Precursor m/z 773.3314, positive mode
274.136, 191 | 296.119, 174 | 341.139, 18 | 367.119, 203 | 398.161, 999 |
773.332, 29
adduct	[2M+Na]+
neutral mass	375.1707
formula	C18H22FN5O3
precursor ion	C36H44F2N10NaO6+
instrument	Bruker timsTOF Pro 2
collision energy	stepped 20/40/60 eV
ccs	263.0
